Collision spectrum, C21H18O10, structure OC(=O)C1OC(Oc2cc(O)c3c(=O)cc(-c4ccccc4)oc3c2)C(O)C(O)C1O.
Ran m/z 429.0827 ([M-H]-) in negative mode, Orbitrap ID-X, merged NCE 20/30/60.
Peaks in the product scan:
short: 103.003 75.008 107.013 57.034 65.003 | medium: 85.029 175.024 59.013 71.013 95.014 99.008 209.060 63.024 143.050 | tall: 253.050 113.024
